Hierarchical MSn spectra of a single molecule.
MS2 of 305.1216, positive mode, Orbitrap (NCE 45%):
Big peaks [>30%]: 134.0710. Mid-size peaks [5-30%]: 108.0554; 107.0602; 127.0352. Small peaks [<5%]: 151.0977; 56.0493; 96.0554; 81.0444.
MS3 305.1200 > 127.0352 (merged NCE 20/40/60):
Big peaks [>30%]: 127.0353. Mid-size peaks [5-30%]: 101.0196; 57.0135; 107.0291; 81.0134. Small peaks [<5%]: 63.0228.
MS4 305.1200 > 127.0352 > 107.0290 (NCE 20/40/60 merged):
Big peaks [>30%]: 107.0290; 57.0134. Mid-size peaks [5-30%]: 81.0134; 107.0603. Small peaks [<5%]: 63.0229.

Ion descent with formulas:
C15H15F2N4O+ -(C8H10N4O)-> C7H5F2+ -(FH)-> C7H4F+
What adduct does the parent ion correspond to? [M+H]+
Which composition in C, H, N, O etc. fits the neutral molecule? C15H14F2N4O
What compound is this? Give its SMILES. O=C(Cc1ccc(F)cc1F)NC1CN(c2cnccn2)C1
